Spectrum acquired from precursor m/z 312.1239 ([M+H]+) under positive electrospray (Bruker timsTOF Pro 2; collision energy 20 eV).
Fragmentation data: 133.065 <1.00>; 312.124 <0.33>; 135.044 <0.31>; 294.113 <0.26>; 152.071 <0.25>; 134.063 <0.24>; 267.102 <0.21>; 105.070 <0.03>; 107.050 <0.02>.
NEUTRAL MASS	311.1158
FORMULA	C18H17NO4
FRAGMENTS	294.113 C18H16NO3+, 135.044 C8H7O2+, 133.065 C9H9O+
NEUTRAL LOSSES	H2O (water) to 294.113
RDBE	11
SMILES	O=C(O)c1ccc(CNC(=O)C2CCOc3ccccc32)cc1
